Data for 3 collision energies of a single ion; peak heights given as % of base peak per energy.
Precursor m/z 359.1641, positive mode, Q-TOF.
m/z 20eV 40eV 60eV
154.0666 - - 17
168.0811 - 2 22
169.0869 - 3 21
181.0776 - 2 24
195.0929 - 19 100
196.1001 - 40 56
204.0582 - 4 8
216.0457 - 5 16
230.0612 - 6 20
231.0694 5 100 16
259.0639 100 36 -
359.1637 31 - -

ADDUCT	[M+H]+
FRAGMENTS	259.0639 C14H12ClN2O+; 231.0694 C13H12ClN2+; 196.1001 C13H12N2+
FORMULA	C19H23ClN4O
NAME	1-{1-[1-(3-chloro-4-methylphenyl)-5-cyclopropyl-1H-pyrazole-4-carbonyl]pyrrolidin-3-yl}methanamine
SMILES	Cc1ccc(-n2ncc(C(=O)N3CCC(CN)C3)c2C2CC2)cc1Cl
